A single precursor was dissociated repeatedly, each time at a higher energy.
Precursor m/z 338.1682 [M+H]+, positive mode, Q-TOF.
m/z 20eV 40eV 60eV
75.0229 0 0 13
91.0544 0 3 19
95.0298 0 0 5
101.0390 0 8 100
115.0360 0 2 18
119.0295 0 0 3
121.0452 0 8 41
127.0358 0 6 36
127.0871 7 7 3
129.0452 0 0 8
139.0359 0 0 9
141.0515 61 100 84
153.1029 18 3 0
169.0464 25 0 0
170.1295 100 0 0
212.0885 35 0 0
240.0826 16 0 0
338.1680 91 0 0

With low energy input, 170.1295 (C8H16N3O+) is the prominent product ion; with high energy input, 101.0390 (C8H5+) is.
{"fragments": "212.0885 C11H12F2NO+; 170.1295 C8H16N3O+; 169.0464 C9H7F2O+; 141.0515 C8H7F2+; 127.0358 C7H5F2+; 121.0452 C8H6F+; 115.0360 C6H5F2+; 101.0390 C8H5+", "formula": "C17H21F2N3O2", "smiles": "CC(NC(=O)CCc1cccc(F)c1F)c1nc(C(C)(C)C)no1"}
